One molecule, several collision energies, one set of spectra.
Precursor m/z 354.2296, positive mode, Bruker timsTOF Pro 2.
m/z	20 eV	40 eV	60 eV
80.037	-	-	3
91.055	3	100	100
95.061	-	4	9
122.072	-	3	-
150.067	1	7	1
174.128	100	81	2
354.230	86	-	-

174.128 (C12H16N+) dominates at low energy and 91.055 (C7H7+) at high energy.
{"adduct": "[M+H]+", "fragments": "174.128 C12H16N+; 91.055 C7H7+", "formula": "C20H27N5O", "smiles": "CN(C)c1cnc(C(=O)N(C)C2CCCN(Cc3ccccc3)C2)cn1"}
